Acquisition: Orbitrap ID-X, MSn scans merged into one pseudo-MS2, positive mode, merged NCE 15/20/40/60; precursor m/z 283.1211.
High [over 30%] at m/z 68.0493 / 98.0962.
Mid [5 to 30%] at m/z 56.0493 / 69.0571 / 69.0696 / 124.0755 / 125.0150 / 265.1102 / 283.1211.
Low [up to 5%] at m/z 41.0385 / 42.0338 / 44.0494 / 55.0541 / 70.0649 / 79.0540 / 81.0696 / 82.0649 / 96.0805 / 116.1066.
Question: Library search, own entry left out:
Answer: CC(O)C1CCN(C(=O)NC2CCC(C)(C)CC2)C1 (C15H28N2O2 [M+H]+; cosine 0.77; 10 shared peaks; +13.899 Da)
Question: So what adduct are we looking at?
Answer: [M+H]+
Question: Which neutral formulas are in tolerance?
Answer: C14H19ClN2O2 (+1.1 ppm), C7H19ClN8S (-1.3 ppm), C11H20ClFN2O3 (-2.9 ppm), C9H20Cl2N6 (+4.2 ppm), C10H17F3N4S (+4.3 ppm); 12 CHNOPSFCl formulas within 5 ppm
Question: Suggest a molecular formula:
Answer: C14H19ClN2O2
Question: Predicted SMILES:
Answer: CCC1(O)CCN(C(=O)NCc2cccc(Cl)c2)C1
